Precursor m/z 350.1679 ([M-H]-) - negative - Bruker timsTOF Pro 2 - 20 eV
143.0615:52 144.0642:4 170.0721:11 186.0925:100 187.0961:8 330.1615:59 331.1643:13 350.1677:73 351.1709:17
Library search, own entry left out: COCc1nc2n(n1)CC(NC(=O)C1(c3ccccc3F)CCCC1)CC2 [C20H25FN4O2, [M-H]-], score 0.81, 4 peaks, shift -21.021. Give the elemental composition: C21H22FN3O. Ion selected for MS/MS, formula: C21H21FN3O-. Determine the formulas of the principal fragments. 330.1615 C21H20N3O-, 186.0925 C12H12NO-, 170.0721 C10H8N3-, 143.0615 C9H7N2-. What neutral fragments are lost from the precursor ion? FH (hydrogen fluoride) to 330.1615. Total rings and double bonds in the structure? 12. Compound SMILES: c12ccccc1nc(C(C)NC(=O)C1(c3ccccc3F)CCCC1)[nH]2.
